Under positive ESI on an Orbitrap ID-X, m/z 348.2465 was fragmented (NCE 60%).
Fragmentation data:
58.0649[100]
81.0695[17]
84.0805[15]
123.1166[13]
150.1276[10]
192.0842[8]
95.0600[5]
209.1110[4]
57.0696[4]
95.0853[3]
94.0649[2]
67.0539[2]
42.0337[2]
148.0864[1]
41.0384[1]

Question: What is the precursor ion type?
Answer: [M+H]+
Question: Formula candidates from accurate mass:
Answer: C12H29N9O3 (-0.3 ppm), C18H35FNO2P (+0.8 ppm), C20H33N3S (-0.9 ppm), C22H34ClN (+3.6 ppm), C17H34FN3OS (-4.1 ppm); 7 CHNOPSFCl formulas within 5 ppm
Question: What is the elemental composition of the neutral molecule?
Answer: C20H33N3S
Question: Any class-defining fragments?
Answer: 84.0805 = tetrahydropyridinium (piperidine type); 57.0696 = butyl cation
Question: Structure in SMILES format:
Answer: CCCCc1ccc(NC(=S)NC2CC(C)(C)NC(C)(C)C2)cc1
